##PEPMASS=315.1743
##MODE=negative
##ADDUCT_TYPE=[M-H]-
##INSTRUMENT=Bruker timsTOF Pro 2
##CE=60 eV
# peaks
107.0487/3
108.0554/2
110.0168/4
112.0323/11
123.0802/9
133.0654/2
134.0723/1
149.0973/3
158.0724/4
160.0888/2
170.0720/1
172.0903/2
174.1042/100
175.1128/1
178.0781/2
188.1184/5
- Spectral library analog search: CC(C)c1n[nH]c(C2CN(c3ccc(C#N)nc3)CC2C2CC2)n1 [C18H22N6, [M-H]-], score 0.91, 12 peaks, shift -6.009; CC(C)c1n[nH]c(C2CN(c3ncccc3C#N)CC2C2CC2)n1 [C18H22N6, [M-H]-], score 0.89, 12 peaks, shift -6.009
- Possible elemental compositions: C16H21FN6 (+1.3 ppm), C13H22F2N6O (-2.3 ppm), C16H29O4P (+3.9 ppm), C13H27F3N2OS (+6.2 ppm); 23 CHNOPSFCl formulas within 10 ppm
- What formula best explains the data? C16H21FN6
- Give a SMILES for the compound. CC(C)c1n[nH]c(C2CN(c3cc(F)ncn3)CC2C2CC2)n1
